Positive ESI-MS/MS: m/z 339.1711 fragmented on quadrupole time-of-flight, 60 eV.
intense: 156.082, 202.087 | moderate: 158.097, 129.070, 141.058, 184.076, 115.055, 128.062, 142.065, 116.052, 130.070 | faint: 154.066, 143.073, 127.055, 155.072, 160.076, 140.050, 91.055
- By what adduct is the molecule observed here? [M+H]+
- Which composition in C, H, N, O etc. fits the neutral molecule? C20H22N2O3
- Any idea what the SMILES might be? Cc1ccc2cc(C(=O)OCC3CC(=O)N(C4CC4)C3)c(C)nc2c1
